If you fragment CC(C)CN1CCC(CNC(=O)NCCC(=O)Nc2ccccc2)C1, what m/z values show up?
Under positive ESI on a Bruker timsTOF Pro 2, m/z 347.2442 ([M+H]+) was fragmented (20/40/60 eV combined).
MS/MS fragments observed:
82.065 (7), 84.081 (3), 94.065 (5), 127.087 (15), 138.128 (6), 183.150 (100), 347.245 (10)
CCS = 181.9
